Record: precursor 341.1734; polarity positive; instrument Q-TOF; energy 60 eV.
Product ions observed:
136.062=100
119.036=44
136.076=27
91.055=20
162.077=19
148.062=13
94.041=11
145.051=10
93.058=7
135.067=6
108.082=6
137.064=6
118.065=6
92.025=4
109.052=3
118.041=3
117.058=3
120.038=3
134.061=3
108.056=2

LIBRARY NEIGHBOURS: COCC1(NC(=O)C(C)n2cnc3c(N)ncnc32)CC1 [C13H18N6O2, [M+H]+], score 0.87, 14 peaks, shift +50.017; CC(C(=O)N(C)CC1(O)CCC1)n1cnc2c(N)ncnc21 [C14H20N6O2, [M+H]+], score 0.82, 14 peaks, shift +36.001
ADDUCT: [M+H]+
FORMULA: C17H20N6O2
PRECURSOR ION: C17H21N6O2+
DIAGNOSTIC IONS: 136.062 = protonated adenine
GROUPS: amide, benzene ring, imidazole, pyrimidine
SMILES: C(C)(C(=O)Nc1cccc(OC(C)C)c1)n1cnc2c(N)ncnc21
